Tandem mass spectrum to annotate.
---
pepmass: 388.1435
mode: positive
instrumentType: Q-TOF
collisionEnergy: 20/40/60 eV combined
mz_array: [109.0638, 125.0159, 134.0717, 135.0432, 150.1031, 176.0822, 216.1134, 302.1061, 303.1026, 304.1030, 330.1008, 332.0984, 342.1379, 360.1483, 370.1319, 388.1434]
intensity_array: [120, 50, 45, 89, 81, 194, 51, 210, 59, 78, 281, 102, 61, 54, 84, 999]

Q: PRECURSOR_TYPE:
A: [M+H]+
Q: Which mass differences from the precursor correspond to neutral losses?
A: H2O (water) to 370.1319; CO (carbon monoxide) to 360.1483
Q: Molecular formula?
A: C20H22ClN3O3
Q: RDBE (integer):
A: 11
Q: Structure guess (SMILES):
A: C1C(C)OC(C)CN1c1ccc(NC(=O)C2Cc3cc(Cl)ccc3O2)cn1
Q: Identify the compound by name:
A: 5-chloro-N-[6-(2,6-dimethylmorpholin-4-yl)pyridin-3-yl]-2,3-dihydro-1-benzofuran-2-carboxamide
